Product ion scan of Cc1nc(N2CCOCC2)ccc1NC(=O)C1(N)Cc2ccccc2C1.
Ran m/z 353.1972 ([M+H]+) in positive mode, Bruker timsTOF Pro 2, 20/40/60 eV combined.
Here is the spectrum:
strong (>30%): 353.1989 [C20H25N4O2+] 220.1090 [C11H14N3O2+] 176.0827 [C9H10N3O+]
medium (5-30%): 133.0410 [C7H5N2O+] 336.1717 [C20H22N3O2+]
weak (<5%): 174.0673 [C9H8N3O+] 105.0454 [C6H5N2+] 308.1765 [C19H22N3O+] 194.1300 [C10H16N3O+] 148.0882 [C8H10N3+] 115.0552 [C9H7+]
